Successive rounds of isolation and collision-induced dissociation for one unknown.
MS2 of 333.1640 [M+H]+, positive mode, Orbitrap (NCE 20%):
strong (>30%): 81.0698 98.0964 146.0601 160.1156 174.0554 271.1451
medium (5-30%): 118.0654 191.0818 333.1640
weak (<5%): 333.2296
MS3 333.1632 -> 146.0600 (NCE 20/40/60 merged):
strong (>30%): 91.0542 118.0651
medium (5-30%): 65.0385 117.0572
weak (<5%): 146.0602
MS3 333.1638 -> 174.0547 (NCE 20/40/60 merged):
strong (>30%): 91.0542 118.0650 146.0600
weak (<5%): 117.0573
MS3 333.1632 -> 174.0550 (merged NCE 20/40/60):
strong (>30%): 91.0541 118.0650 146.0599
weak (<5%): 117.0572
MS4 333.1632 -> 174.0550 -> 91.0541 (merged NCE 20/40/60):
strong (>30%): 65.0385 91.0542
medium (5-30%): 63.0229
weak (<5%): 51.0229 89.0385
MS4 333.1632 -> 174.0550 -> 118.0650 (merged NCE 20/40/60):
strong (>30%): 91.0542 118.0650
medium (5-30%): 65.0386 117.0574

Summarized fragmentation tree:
C18H25N2O2S+ -(C9H17NOS)-> C9H8NO+
C18H25N2O2S+ -(C8H17NS)-> C10H8NO2+ -(C3HNO2)-> C7H7+
C18H25N2O2S+ -(C8H17NS)-> C10H8NO2+ -(C2O2)-> C8H8N+
{"formula": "C18H24N2O2S", "smiles": "CCSC1CCCCN(C(=O)CN2C(=O)Cc3ccccc32)C1"}
